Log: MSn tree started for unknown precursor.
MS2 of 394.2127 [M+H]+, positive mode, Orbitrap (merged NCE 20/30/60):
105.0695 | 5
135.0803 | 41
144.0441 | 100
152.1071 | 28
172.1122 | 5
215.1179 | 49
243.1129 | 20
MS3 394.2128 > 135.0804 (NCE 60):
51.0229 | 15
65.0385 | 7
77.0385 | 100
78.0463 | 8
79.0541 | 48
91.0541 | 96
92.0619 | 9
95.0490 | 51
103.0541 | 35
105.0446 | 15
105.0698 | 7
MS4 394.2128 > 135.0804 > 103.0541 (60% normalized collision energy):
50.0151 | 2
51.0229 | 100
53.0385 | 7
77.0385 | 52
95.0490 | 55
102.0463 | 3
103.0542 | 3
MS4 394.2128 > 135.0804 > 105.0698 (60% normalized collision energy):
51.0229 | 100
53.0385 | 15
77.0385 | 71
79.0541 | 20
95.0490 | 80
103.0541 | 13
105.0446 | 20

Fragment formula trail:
C23H28N3O3+ -(C14H17N3O2)-> C9H11O+ -(CH4O)-> C8H7+
C23H28N3O3+ -(C14H17N3O2)-> C9H11O+ -(CH2O)-> C8H9+
FORMULA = C23H27N3O3
SMILES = COc1ccc(CCNC(=O)C(NC(=O)c2cc3ccccc3[nH]2)C(C)C)cc1
NAME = EiM08-08651
